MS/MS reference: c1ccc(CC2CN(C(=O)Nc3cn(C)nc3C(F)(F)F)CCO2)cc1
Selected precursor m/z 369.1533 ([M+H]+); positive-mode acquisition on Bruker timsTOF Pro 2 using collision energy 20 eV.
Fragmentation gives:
369.154 575
349.148 916
329.140 118
215.073 26
204.103 26
192.039 22
178.123 999
172.033 39
117.070 95
91.054 32
74.060 64
